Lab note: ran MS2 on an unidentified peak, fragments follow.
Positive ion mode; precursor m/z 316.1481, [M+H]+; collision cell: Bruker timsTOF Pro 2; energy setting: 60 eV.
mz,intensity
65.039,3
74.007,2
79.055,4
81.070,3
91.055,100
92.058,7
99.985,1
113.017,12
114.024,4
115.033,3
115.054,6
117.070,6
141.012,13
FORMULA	C17H21N3OS
SMILES	s1c(C)nnc1CC(=O)NCC1(c2ccccc2)CCCC1
